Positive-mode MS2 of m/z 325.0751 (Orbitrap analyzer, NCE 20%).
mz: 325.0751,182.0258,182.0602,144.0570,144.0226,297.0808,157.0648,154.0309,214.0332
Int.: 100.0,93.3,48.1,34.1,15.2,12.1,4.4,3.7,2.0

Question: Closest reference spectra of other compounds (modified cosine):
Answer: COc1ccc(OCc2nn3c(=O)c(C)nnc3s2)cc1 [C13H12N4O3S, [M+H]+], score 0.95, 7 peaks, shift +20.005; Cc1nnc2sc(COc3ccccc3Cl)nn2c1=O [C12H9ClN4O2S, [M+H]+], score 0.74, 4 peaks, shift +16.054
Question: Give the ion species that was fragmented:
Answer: [M+H]+
Question: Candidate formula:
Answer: C16H12N4O2S
Question: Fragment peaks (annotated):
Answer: 297.0808 C15H13N4OS+; 182.0258 C6H6N4OS+; 157.0648 C11H9O+; 154.0309 C5H6N4S+; 144.0570 C10H8O+
Question: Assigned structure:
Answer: Cc1nnc2sc(COc3ccc4ccccc4c3)nn2c1=O
Question: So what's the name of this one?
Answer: 3-methyl-7-[(2-naphthyloxy)methyl]-4H-[1,3,4]thiadiazolo[2,3-c][1,2,4]triazin-4-one
